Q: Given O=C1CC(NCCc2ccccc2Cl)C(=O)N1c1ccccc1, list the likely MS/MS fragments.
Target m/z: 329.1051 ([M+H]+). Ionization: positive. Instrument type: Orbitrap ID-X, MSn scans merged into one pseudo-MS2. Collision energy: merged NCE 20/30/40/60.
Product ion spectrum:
abundant (>30%): 77.0385 [C6H5+]; 103.0540 [C8H7+]; 139.0308 [C8H8Cl+] | less abundant (5-30%): 51.0229 [C4H3+]; 95.0491; 104.0619 [C8H8+]; 105.0446; 329.1050 [C18H18ClN2O2+] | low abundance (<5%): 53.0385 [C4H5+]; 78.0464 [C6H6+]; 102.0463 [C8H6+]
